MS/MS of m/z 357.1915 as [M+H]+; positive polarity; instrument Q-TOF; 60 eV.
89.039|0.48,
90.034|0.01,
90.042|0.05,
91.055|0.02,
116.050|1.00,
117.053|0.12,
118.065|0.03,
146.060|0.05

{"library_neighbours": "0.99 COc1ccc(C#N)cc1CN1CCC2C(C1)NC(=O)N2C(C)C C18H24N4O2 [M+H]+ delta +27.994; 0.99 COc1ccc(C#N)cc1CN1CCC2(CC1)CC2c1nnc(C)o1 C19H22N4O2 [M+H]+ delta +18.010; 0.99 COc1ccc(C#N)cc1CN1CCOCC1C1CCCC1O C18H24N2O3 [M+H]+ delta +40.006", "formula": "C19H24N4O3", "smiles": "COCCn1cc(C2OCCC2NCc2ccc(C#N)cc2OC)cn1"}
